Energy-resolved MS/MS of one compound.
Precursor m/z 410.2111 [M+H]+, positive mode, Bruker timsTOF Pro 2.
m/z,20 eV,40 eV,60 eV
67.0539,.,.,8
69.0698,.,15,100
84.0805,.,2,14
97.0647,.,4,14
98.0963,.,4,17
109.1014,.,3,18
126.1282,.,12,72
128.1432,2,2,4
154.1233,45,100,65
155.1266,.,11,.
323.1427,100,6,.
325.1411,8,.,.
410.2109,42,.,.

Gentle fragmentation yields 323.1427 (C16H23N2O3S+) as the main ion, while stronger fragmentation makes 69.0698 (C5H9+) the main ion.
fragments	323.1427 C16H23N2O3S+, 154.1233 C9H16NO+, 126.1282 C8H16N+, 109.1014 C8H13+, 98.0963 C6H12N+, 97.0647 C6H9O+, 84.0805 C5H10N+, 69.0698 C5H9+
formula	C20H31N3O4S
smiles	CC1CCCC(C)N(C(=O)NCc2ccccc2S(=O)(=O)N2CCOCC2)C1
